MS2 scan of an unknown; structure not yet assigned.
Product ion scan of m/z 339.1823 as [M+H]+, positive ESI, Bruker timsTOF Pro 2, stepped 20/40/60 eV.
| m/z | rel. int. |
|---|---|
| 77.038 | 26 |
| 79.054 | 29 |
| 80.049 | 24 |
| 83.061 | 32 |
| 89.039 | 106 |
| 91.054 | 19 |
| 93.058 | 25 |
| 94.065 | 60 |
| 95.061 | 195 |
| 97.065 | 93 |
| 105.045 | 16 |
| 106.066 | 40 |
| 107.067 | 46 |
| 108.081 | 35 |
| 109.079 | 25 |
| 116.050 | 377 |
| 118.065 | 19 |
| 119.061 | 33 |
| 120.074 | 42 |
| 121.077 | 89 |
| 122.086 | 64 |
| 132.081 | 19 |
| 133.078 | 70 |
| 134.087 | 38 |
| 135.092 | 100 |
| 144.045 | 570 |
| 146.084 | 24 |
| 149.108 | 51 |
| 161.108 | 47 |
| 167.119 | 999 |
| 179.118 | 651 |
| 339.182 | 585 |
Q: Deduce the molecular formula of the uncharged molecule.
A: C19H22N4O2
Q: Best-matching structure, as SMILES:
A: Cc1cc(C#N)ccc1C(=O)NCC1CCCOC1c1ccnn1C
